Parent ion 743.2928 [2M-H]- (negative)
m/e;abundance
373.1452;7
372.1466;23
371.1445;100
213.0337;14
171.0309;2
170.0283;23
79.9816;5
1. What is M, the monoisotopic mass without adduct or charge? 372.1508
2. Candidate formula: C20H24N2O3S
3. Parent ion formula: C40H47N4O6S2-
4. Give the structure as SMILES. Cc1ccc(S(N)(=O)=O)cc1C(=O)NC(C)c1ccc2c(c1)CCCC2
5. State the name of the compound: 2-methyl-5-sulfamoyl-N-[1-(5,6,7,8-tetrahydronaphthalen-2-yl)ethyl]benzamide
6. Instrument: Bruker timsTOF Pro 2
7. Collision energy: 60 eV
8. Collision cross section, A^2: 255.7
